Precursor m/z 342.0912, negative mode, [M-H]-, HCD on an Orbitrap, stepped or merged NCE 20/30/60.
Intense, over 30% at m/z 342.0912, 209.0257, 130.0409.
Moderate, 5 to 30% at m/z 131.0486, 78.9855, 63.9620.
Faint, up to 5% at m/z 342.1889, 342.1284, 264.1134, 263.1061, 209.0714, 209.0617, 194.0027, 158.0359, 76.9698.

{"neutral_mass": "343.0991", "fragments": "131.0486 C7H5N3-, 130.0409 C7H4N3-, 78.9855 CH3O2S-, 63.9620 O2S-", "formula": "C17H17N3O3S", "rdbe": "11", "smiles": "CC(c1ccccc1)c1nc(-c2ccc(NS(C)(=O)=O)cc2)no1"}
